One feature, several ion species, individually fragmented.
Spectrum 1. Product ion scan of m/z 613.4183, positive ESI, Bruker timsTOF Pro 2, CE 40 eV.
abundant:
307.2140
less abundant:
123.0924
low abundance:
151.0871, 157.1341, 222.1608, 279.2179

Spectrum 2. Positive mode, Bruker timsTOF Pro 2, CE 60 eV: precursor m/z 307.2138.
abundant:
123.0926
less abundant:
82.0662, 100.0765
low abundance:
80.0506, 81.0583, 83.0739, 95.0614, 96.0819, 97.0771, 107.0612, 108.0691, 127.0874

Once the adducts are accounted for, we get 306.2055 from 613.4183 as [2M+H]+, 306.2065 from 307.2138 as [M+H]+.
Provide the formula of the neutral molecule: C16H26N4O2. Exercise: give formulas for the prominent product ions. from the [2M+H]+ precursor, 307.2140 C16H27N4O2+, 157.1341 C8H17N2O+, 123.0924 C7H11N2+. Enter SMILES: CCC1C(=O)N(CC)CCN1C(=O)C(C)c1c(C)n[nH]c1C. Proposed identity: 4-[2-(3,5-dimethyl-1H-pyrazol-4-yl)propanoyl]-1,3-diethylpiperazin-2-one.
